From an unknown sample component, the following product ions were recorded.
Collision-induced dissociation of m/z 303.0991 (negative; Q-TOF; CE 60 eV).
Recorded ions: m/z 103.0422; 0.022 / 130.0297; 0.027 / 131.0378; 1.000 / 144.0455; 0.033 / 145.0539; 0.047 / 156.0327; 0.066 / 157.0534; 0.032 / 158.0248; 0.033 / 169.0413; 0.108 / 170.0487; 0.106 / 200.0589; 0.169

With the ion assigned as [M-H]-, the free molecule has mass 303.0991 + 1.0073 = 304.1064.
50 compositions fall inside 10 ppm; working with C15H16N2O5 (+1.5 ppm; RDBE 9).
Explained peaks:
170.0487 C10H6N2O-, loss of C5H9O4
169.0413 C10H5N2O-, loss of C5H10O4
158.0248 C9H4NO2-, loss of C6H11NO3
156.0327 C9H4N2O-, loss of C6H11O4
145.0539 C9H7NO-, loss of C6H8NO4
144.0455 C9H6NO-, loss of C6H9NO4
131.0378 C8H5NO-, loss of C7H10NO4
Substructures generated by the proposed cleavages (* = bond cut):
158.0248 *Oc1ccc2[nH]c(C(*)=O)cc2c1
145.0539 *c1cc2cc(OC)ccc2[nH]1
144.0455 *c1cc2cc(OC)ccc2[nH]1
131.0378 *Oc1ccc2[nH]c(*)cc2c1
These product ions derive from COc1ccc2[nH]c(C(=O)N3CCOC(C(=O)O)C3)cc2c1, molecular formula C15H16N2O5.
